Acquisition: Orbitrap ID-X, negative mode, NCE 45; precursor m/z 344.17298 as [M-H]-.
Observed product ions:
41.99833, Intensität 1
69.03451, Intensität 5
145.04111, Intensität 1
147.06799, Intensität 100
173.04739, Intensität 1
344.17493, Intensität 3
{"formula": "C17H23N5O3", "smiles": "Cc1cc2nccc(NC(=O)N3CC(C)OC4(CCOCC4)C3)n2n1"}
